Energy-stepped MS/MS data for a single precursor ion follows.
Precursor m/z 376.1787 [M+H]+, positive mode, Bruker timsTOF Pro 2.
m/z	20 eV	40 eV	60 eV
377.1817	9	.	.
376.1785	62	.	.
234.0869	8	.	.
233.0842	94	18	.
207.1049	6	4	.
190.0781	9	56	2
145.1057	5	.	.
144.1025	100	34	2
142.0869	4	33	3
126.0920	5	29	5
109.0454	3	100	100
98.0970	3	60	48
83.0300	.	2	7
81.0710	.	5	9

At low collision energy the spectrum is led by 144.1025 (C7H14NO2+); at high energy, 109.0454 (C7H6F+) takes over.
Formula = C18H22FN5O3
Smiles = CC1CC(C(=O)O)CN(C(=O)NCc2ncn(Cc3cccc(F)c3)n2)C1
